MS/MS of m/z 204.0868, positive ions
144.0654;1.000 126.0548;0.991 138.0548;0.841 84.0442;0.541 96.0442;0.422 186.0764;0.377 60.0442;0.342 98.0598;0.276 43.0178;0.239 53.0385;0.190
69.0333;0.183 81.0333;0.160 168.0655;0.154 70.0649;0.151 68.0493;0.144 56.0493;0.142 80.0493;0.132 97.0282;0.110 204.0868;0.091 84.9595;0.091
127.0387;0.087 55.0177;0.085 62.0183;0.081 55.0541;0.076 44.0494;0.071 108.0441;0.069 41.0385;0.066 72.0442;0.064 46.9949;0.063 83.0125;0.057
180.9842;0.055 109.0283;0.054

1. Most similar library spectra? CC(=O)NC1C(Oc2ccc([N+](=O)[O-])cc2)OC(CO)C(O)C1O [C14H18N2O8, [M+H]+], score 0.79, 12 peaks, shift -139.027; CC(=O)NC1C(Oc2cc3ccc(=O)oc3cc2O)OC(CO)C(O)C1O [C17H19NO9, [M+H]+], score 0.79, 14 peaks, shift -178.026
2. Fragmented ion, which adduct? [M+H-H2O]+
3. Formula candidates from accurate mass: C8H15NO6 (+0.7 ppm), C9H19NOS2 (-3.2 ppm)
4. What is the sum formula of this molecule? C8H15NO6
5. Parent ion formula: C8H14NO5+
6. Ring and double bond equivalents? 2
7. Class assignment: Organic oxygen compounds > Organooxygen compounds > Carbohydrates and carbohydrate conjugates
8. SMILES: CC(=O)NC1C(O)OC(CO)C(O)C1O
9. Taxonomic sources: Homo sapiens, Escherichia coli, Caenorhabditis elegans
10. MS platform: Orbitrap ID-X
11. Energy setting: merged NCE 15/20/60
